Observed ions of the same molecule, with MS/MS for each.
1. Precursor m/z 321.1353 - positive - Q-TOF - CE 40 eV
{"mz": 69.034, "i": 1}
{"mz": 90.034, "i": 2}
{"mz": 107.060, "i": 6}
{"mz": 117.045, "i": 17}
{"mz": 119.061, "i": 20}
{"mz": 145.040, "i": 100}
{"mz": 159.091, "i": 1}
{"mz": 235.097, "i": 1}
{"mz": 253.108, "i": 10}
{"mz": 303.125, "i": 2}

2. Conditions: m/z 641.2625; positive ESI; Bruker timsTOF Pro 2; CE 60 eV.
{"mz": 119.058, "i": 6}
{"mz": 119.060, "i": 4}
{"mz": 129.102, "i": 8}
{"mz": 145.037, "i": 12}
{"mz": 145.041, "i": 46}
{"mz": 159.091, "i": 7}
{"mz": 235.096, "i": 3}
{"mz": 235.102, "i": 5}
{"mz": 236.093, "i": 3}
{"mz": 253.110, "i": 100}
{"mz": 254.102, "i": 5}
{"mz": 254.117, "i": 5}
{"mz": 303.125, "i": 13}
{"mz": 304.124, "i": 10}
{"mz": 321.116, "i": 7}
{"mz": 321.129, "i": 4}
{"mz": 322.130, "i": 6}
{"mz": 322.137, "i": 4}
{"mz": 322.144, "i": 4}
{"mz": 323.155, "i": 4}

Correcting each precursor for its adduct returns 320.1280 from 321.1353 as [M+H]+, 320.1276 from 641.2625 as [2M+H]+.
formula: C18H16N4O2
fragments: from the [M+H]+ precursor, 253.108 C14H13N4O+, 145.040 C8H5N2O+, 119.061 C7H7N2+, 117.045 C7H5N2+, 107.060 C6H7N2+
smiles: O=C(Nc1ccc(NC(=O)C2CC2)cc1)c1ccc2[nH]cnc2c1
